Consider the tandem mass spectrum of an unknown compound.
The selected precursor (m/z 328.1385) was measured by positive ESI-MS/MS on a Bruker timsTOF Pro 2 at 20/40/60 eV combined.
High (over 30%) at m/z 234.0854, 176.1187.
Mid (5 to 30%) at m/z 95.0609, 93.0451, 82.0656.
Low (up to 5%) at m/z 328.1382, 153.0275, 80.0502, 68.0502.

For [M+H]+ the neutral molecule weighs 328.1385 - 1.0073 = 327.1312.
Against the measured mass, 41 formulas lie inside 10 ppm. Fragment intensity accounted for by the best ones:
C14H16F3N5O +1.6 ppm, 100%
C12H21N7S2 +3.8 ppm, 100%
C17H15F2N5 +5.1 ppm, 100%
C16H17N5O3 -5.9 ppm, 100%
C11H17N7O5 +6.4 ppm, 100%
Fragments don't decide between C14H16F3N5O and C12H21N7S2 here. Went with C14H16F3N5O (+1.6 ppm, RDBE 8).
Interpreting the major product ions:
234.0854 C9H11F3N3O+, loss of C5H6N2
176.1187 C10H14N3+, loss of C4H3F3N2O
95.0609 C5H7N2+, loss of C9H10F3N3O
93.0451 C5H5N2+, loss of C9H12F3N3O
82.0656 C5H8N+, loss of C9H9F3N4O
Assigned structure FC(F)(F)Cc1nnc(C2CCCCN2Cc2cncnc2)o1; molecular formula C14H16F3N5O.
